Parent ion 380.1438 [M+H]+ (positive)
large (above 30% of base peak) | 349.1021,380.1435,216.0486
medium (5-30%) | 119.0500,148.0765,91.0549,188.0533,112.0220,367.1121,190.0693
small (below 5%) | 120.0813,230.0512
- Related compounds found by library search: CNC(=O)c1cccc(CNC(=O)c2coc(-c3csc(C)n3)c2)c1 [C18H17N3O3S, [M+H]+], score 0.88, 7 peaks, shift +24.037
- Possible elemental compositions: C18H20ClF2N5 (-2.7 ppm), C21H21N3O2S (+2.8 ppm), C15H29ClF3NS2 (-4.4 ppm); 109 CHNOPSFCl formulas within 10 ppm
- Formula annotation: C21H21N3O2S
- Which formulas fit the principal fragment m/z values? 349.1021 C20H17N2O2S+; 216.0486 C12H10NOS+; 190.0693 C11H12NS+; 188.0533 C11H10NS+; 148.0765 C9H10NO+; 119.0500 C8H7O+; 112.0220 C5H6NS+; 91.0549 C7H7+
- Rings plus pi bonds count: 13
- Connectivity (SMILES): CNC(=O)c1cccc(CNC(=O)c2sc(Cc3ccccc3)nc2C)c1
- Which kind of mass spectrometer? Bruker timsTOF Pro 2
- Which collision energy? 20/40/60 eV combined
- Collision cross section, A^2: 185.8
